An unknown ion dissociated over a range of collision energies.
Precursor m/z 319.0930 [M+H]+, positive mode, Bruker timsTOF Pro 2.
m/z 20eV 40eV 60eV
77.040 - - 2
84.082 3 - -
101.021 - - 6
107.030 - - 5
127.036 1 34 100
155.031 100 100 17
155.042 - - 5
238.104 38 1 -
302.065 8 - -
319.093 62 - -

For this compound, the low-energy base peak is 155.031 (C8H5F2O+) and the high-energy base peak is 127.036 (C7H5F2+).
{"fragments": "238.104 C13H14F2NO+; 155.031 C8H5F2O+; 127.036 C7H5F2+", "formula": "C13H16F2N2O3S", "smiles": "NS(=O)(=O)C1CCCN(C(=O)c2ccc(C(F)F)cc2)C1"}
